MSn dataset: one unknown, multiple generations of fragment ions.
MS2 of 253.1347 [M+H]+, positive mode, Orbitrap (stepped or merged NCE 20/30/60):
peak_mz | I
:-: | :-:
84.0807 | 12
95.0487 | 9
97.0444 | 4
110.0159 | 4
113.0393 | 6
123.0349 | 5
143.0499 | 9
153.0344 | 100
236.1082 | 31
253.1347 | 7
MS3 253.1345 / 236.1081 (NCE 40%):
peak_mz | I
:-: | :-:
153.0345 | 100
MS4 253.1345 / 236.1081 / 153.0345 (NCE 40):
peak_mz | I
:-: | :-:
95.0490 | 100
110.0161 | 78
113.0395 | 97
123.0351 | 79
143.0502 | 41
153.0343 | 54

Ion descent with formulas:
C13H18FN2O2+, minus H3N gives C13H15FNO2+, minus C5H9N gives C8H6FO2+
Chemical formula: C13H17FN2O2. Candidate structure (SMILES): C1CC1(CN)CNC(=O)c1ccc(OC)c(F)c1.
